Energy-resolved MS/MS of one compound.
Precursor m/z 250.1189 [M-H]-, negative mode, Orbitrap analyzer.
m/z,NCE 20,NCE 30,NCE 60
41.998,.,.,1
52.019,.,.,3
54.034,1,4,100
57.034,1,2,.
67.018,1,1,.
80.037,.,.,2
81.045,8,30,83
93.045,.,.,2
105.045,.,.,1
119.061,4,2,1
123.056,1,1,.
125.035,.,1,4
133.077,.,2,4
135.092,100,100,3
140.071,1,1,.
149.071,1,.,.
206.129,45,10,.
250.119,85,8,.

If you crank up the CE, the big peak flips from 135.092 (C8H11N2-) to 54.034 (C3H4N-).
1. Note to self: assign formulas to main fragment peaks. 206.129 C11H16N3O-; 135.092 C8H11N2-; 81.045 C4H5N2-; 54.034 C3H4N-
2. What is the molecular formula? C12H17N3O3
3. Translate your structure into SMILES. CCN1C(=O)CCC(C(=O)O)C1c1ccnn1C
